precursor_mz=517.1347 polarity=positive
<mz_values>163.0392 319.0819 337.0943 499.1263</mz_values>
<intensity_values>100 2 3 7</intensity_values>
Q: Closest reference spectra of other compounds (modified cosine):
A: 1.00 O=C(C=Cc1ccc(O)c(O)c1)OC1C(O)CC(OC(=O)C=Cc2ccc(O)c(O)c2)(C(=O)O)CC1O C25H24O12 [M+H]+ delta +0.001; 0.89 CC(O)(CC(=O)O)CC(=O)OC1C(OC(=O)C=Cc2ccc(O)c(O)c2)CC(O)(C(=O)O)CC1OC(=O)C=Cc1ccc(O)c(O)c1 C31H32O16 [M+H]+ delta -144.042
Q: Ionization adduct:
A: [M+H]+
Q: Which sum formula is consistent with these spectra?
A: C25H24O12
Q: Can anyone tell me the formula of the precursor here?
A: C25H25O12+
Q: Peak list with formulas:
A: 499.1263 C25H23O11+; 163.0392 C9H7O3+
Q: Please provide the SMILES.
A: C1(O)CC(O)(C(=O)O)CC(OC(=O)C=Cc2ccc(O)c(O)c2)C1OC(=O)C=Cc1ccc(O)c(O)c1
Q: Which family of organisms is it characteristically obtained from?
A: Asteraceae
Q: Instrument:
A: Orbitrap ID-X
Q: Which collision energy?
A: 15% (normalized)
